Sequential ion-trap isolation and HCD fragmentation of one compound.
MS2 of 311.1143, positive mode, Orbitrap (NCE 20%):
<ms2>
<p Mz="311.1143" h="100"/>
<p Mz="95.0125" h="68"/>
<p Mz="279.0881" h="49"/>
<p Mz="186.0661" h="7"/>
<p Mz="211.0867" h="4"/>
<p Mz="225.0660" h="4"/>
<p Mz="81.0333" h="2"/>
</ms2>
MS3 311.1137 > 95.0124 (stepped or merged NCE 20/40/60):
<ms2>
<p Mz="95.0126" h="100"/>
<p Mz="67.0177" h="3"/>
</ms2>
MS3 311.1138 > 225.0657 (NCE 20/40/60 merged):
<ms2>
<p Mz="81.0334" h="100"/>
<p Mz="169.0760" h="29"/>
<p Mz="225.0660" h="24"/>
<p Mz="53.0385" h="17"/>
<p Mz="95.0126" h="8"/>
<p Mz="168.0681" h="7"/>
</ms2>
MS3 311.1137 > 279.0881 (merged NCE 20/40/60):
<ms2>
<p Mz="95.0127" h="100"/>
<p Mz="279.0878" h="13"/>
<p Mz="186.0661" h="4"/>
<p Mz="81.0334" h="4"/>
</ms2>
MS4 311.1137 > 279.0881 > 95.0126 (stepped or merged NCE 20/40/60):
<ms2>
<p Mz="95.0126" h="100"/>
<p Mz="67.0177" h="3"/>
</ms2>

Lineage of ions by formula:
C16H15N4O3+ -(CH4O)-> C15H11N4O2+
{"adduct": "[M+H]+", "formula": "C16H14N4O3", "smiles": "COCc1nc2ccccc2n1Cc1noc(-c2ccco2)n1"}
